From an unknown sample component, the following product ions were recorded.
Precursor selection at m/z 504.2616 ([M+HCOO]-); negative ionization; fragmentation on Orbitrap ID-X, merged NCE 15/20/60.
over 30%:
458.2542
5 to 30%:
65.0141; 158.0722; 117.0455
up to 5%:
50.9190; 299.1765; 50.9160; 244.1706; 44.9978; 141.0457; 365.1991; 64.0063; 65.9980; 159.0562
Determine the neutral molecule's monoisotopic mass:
459.2634
Composition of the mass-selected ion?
C28H34N5O4-
Top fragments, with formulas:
458.2542 C27H32N5O2-; 158.0722 C9H8N3-; 65.0141 C3HN2-
m/z 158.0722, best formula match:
C9H8N3-
What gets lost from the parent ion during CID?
CH2O2 (formic acid from the adduct) to 458.2542
Formula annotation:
C27H33N5O2
RDBE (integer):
14
Class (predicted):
Pyrazoles
Which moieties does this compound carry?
amide; aniline nitrogen; benzene ring; pyrazole
Proposed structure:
Nc1c(C(=O)NCc2ccc(C(=O)NCCCC3CCCCC3)cc2)cnn1-c1ccccc1
